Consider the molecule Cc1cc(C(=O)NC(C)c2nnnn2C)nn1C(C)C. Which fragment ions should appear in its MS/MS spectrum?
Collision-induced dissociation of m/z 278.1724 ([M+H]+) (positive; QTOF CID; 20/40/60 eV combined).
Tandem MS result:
above 30% of base peak at m/z 109.0405 / 151.0872.
5-30% at m/z 194.1293.
below 5% at m/z 278.1726.
Collision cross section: 170.1
